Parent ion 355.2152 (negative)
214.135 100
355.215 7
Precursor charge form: [M-H]-
Computed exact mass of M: 356.2212
Formula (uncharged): C20H28N4O2
Functional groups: amide; benzene ring; piperidine; imidazole
Elucidated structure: n1c(C2CCCN(C(=O)CCCC(=O)NCC)C2)[nH]c2cc(C)ccc12
Instrument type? Orbitrap ID-X
Collision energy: NCE 30
